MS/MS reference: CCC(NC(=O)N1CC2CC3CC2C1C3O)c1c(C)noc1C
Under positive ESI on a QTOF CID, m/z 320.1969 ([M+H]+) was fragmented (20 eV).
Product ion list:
> 223.1447/100%
> 166.0872/90%
> 138.0926/9%
> 183.1133/8%
> 205.1346/7%
> 320.1970/6%
> 165.1024/3%
> 122.0964/3%
